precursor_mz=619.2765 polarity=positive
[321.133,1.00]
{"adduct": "[2M+Na]+", "formula": "C16H18N4O2", "fragments": "321.133 C16H18N4NaO2+", "instrument": "Bruker timsTOF Pro 2", "collision_energy": "20 eV", "ccs": "237.8"}
